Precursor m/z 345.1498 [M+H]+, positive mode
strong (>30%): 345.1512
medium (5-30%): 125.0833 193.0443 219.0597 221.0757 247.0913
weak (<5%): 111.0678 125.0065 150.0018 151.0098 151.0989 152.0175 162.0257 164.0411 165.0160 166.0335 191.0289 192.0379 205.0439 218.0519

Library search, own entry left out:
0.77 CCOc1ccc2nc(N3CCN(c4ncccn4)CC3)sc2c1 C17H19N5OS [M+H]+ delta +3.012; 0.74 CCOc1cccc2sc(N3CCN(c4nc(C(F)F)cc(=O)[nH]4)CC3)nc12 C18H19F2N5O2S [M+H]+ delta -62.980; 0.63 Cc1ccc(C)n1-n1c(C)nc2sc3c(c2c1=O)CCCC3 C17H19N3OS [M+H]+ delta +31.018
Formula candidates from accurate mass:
C16H20N6OS (+1.7 ppm), C14H22FN4O3P (+3.4 ppm), C15H25ClN4OS (-3.6 ppm); 67 CHNOPSFCl formulas within 10 ppm
Molecular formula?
C16H20N6OS
Predicted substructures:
benzene ring; piperazine; thiazole
What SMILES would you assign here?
CCOc1ccc2nc(N3CCN(c4nncn4C)CC3)sc2c1
MS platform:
Bruker timsTOF Pro 2
Energy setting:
20/40/60 eV combined
Collision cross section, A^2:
180.9
